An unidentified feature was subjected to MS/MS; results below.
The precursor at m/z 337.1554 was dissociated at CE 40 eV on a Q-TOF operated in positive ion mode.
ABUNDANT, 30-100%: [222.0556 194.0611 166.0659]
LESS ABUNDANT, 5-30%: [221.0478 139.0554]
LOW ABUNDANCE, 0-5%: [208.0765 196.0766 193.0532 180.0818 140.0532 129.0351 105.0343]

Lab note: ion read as [M+H]+, so M = 337.1554 - 1.0073 = 336.1481 Da.
Only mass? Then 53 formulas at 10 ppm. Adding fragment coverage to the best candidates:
C11H22FN6O3P +1.8 ppm, 94%
C20H20N2O3 +2.2 ppm, 99%
C10H18F2N8O3 +3.4 ppm, 95%
C13H17FN8O2 +6.8 ppm, 86%
The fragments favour C20H20N2O3 (+2.2 ppm; RDBE 12).
Peak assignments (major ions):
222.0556 C14H8NO2+, loss of C6H13NO
221.0478 C14H7NO2+, loss of C6H14NO
194.0611 C13H8NO+, loss of C7H13NO2
166.0659 C12H8N+, loss of C8H13NO3
For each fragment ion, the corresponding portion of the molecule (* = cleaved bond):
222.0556 *C(=O)c1ccc2noc(-c3ccccc3)c2c1
221.0478 *C(=O)c1ccc2noc(-c3ccccc3)c2c1
194.0611 *c1ccc2noc(-c3ccccc3)c2c1
The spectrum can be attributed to 5-(2,2-dimethylmorpholine-4-carbonyl)-3-phenyl-2,1-benzoxazole, C20H20N2O3, CC1(C)CN(C(=O)c2ccc3noc(-c4ccccc4)c3c2)CCO1.
